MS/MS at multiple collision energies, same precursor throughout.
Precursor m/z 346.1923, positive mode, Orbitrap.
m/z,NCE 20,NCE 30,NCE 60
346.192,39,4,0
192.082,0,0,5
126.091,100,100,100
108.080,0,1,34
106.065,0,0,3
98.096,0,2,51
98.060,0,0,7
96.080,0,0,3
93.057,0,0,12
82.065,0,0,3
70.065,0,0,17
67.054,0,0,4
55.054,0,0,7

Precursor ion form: [M+H]+
Which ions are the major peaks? 126.091 C7H12NO+, 108.080 C7H10N+, 98.096 C6H12N+, 93.057 C6H7N+, 70.065 C4H8N+
Anyone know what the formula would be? C19H24FN3O2
Putative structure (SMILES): CN1CCC(C(=O)N2CCCC(c3nc4ccc(F)cc4o3)C2)CC1
